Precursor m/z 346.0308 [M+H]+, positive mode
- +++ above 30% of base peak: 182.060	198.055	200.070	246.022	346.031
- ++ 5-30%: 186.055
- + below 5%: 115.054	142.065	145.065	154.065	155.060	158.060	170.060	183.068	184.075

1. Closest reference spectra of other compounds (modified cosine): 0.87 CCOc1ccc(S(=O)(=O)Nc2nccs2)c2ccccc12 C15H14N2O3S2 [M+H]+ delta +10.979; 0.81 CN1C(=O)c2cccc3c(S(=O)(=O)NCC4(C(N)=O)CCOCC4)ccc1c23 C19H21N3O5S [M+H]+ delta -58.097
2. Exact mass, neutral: 345.0242
3. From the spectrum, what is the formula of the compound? C15H11N3O3S2
4. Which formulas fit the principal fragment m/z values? 246.022 C12H8NO3S+; 184.075 C12H10NO+; 183.068 C12H9NO+; 182.060 C12H8NO+; 170.060 C11H8NO+; 154.065 C11H8N+
5. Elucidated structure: CN1C(=O)c2cccc3c(S(=O)(=O)Nc4nccs4)ccc1c23
6. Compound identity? 1-methyl-2-oxo-N-(1,3-thiazol-2-yl)-1,2-dihydrobenzo[cd]indole-6-sulfonamide
7. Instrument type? Orbitrap ID-X
8. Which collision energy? stepped or merged NCE 20/30/60
